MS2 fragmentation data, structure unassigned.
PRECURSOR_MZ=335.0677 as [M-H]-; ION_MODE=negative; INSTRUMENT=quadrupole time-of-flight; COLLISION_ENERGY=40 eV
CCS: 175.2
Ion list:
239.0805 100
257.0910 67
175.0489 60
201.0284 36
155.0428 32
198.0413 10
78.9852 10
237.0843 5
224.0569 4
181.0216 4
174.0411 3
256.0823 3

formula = C13H15F3N2O3S
smiles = CC1CC1C(=O)Nc1cc(C(F)(F)F)ccc1NS(C)(=O)=O
